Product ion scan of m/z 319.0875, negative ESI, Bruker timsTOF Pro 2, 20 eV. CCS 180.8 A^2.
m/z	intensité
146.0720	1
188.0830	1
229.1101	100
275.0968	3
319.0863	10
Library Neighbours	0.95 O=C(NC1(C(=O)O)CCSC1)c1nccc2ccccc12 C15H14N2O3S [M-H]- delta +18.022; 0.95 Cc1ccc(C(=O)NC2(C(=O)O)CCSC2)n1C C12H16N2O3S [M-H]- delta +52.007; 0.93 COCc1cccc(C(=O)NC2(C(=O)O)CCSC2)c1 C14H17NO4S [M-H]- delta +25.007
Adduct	[M-H]-
Formula	C14H16N4O3S
Smiles	Cc1nn(C)c2ncc(C(=O)NC3(C(=O)O)CCSC3)cc12
Name	3-{1,3-dimethyl-1H-pyrazolo[3,4-b]pyridine-5-amido}thiolane-3-carboxylic acid
